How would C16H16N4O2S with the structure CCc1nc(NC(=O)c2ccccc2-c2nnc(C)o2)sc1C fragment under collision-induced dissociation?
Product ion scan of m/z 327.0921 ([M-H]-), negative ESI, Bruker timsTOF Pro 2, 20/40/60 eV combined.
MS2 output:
102.034:6 139.033:3 140.041:10 145.041:14 170.036:5 270.071:2 285.082:100 327.092:8
CCS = 178.3
